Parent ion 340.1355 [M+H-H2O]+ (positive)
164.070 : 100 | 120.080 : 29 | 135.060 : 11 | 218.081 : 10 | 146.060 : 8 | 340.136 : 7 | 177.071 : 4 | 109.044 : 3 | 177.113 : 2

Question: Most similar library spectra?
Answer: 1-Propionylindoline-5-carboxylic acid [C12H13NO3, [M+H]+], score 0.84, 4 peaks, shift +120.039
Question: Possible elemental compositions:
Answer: C15H30Cl2NO2P (-0.9 ppm), C20H20FNO4 (+3.2 ppm), C18H17F2N5O (-3.7 ppm), C12H25ClFN5O2S (-3.8 ppm), C16H19N7OS (+4.5 ppm); 34 CHNOPSFCl formulas within 5 ppm
Question: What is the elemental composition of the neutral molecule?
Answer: C20H20FNO4
Question: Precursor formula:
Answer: C20H19FNO3+
Question: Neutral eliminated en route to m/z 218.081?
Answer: C8H7F
Question: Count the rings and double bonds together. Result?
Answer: 11
Question: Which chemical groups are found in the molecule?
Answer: amide; imide; alcohol; carbamate; benzene ring; aryl fluoride
Question: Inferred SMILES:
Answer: O=C(CCCC(O)c1ccc(F)cc1)N1C(=O)OCC1c1ccccc1
Question: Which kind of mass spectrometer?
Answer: Orbitrap ID-X
Question: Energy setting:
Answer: 20% (normalized)
